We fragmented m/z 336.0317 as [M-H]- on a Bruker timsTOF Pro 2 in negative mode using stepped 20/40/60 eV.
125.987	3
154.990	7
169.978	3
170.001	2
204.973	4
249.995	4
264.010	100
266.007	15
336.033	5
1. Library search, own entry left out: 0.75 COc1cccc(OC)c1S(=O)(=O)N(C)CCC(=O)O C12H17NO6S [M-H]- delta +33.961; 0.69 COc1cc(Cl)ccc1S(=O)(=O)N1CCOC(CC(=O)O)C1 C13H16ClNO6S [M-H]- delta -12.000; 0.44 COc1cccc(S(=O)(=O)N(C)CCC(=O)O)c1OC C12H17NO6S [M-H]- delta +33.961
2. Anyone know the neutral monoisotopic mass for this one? 337.0387
3. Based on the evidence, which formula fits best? C12H16ClNO6S
4. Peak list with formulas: 264.010 C9H11ClNO4S-; 249.995 C8H9ClNO4S-; 204.973 C7H6ClO3S-; 154.990 C7H4ClO2-
5. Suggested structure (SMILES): COc1cc(OC)c(S(=O)(=O)N(C)CCC(=O)O)cc1Cl
